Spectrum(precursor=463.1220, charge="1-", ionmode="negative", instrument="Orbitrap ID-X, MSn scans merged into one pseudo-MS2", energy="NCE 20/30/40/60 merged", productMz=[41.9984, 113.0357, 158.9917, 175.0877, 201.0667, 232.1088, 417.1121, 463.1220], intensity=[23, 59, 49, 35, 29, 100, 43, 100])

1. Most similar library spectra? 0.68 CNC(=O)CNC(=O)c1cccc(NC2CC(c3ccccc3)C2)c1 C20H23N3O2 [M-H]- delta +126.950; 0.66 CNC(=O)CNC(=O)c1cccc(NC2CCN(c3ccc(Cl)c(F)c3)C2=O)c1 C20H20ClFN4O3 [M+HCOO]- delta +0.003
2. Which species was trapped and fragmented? [M+Cl]-
3. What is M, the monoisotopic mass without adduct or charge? 428.1530
4. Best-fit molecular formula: C18H25FN4O5S
5. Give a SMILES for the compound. O=C(NCC1CCCN(C(N)=O)C1)C1CC(O)CN1S(=O)(=O)c1ccc(F)cc1
